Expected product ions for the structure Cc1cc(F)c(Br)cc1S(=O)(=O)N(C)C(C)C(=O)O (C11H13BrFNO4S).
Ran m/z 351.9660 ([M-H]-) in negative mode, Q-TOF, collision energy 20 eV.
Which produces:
186.9567:0.07 [C7H5BrF-] 250.9183:1.00 [C7H5BrFO2S-] 279.9446:0.38 [C8H8BrFNO2S-] 351.9657:0.32 [C11H12BrFNO4S-]
CCS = 164.1
